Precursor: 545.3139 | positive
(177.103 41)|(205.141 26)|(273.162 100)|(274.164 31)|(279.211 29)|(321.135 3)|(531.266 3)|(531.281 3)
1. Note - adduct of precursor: [2M+H]+
2. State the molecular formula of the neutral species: C16H20N2O2
3. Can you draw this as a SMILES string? O=C(Nc1cccc(NC(=O)C2CC2)c1)C1CCCC1
4. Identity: N-(3-cyclopropaneamidophenyl)cyclopentanecarboxamide
5. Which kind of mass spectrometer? Bruker timsTOF Pro 2
6. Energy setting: 40 eV
7. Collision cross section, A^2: 241.7
